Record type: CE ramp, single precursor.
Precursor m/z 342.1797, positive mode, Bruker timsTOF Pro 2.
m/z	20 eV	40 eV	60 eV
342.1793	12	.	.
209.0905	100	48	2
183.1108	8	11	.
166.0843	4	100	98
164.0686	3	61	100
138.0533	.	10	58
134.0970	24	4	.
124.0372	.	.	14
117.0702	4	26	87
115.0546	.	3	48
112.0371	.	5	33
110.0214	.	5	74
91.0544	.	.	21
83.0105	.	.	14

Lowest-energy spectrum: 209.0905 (C8H12F3N2O+) on top. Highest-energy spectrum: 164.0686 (C7H9F3N+) on top.
- Adduct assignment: [M+H]+
- Composition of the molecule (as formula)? C17H22F3N3O
- Which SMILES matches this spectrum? O=C(NCC1CCN(CC(F)(F)F)C1)NC1Cc2ccccc2C1
- Assigned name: 1-(2,3-dihydro-1H-inden-2-yl)-3-{[1-(2,2,2-trifluoroethyl)pyrrolidin-3-yl]methyl}urea
